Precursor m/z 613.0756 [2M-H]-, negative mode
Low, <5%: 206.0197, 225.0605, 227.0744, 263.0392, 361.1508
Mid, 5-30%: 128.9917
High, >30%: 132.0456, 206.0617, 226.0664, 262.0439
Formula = C15H11ClFNO3
Smiles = O=C(O)Cc1cccc(NC(=O)c2ccc(F)cc2Cl)c1
Instrument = Bruker timsTOF Pro 2
Collision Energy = 60 eV
Ccs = 226.0
